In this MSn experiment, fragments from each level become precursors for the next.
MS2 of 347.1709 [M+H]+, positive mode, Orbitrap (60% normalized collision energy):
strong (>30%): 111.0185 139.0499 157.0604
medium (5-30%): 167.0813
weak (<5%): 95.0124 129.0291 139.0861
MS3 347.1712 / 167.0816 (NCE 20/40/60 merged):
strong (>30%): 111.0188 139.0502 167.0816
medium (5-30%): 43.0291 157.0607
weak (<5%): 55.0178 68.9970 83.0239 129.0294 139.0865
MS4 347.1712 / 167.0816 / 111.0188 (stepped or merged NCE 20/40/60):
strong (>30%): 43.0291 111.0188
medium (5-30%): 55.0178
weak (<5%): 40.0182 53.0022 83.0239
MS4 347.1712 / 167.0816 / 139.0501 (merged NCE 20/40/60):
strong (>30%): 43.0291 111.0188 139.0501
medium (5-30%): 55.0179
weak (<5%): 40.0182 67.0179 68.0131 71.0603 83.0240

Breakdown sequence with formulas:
C17H23N4O4+, minus C9H12N2O2 gives C8H11N2O2+, minus C4H8 gives C4H3N2O2+
C17H23N4O4+, minus C9H12N2O2 gives C8H11N2O2+, minus C2H4 gives C6H7N2O2+
- State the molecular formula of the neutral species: C17H22N4O4
- What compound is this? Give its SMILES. CCOc1nn(CC)cc1C(=O)N1CCN(C(=O)c2ccco2)CC1
